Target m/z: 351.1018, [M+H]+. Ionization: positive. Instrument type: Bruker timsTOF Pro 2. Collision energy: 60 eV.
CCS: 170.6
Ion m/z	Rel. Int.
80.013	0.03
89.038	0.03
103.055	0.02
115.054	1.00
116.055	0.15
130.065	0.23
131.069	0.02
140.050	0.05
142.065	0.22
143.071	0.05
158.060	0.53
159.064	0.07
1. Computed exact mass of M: 350.0936
2. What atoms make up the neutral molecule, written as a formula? C16H18N2O5S
3. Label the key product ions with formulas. 142.065 C10H8N+, 140.050 C10H6N+
4. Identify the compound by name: 3-(N-methyl-4-acetamidonaphthalene-1-sulfonamido)propanoic acid
5. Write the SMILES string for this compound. CC(=O)Nc1ccc(S(=O)(=O)N(C)CCC(=O)O)c2ccccc12
